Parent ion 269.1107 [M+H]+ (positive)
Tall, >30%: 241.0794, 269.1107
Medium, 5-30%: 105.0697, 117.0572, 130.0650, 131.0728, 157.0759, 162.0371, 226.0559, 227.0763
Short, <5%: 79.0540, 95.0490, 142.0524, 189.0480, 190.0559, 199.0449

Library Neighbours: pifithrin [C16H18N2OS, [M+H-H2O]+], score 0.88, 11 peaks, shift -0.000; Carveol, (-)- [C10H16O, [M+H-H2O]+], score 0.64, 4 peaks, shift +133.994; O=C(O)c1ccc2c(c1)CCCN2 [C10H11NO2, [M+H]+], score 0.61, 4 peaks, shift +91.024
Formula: C16H16N2S
Fragments: 241.0794 C14H13N2S+, 226.0559 C13H10N2S+, 162.0371 C9H8NS+
Smiles: Cc1ccc(-c2cn3c4c(sc3n2)CCCC4)cc1
Name: Pifithrin-Beta
Instrument: Orbitrap ID-X, MSn scans merged into one pseudo-MS2
Collision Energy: NCE 20/40/60 merged
